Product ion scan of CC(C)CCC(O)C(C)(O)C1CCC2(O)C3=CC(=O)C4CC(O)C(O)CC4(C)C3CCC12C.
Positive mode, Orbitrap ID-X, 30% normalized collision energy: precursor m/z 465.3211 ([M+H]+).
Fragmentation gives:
Moderate, 5-30%	179.1431 [C12H19O+] / 267.1743 [C19H23O+] / 285.1850 [C19H25O2+] / 393.2788 [C27H37O2+] / 447.3108 [C27H43O5+]
Major, above 30% of base peak	57.0696 [C4H9+] / 81.0695 [C6H9+] / 99.0801 [C6H11O+] / 109.1009 [C8H13+] / 173.0962 [C12H13O+] / 181.1587 [C12H21O+] / 187.1115 [C13H15O+] / 191.1065 [C12H15O2+] / 249.1489 [C15H21O3+] / 265.1590 [C19H21O+] / 283.1695 [C19H23O2+] / 295.2059 / 313.2170 [C21H29O2+] / 411.2903 [C27H39O3+] / 429.3007 [C27H41O4+]
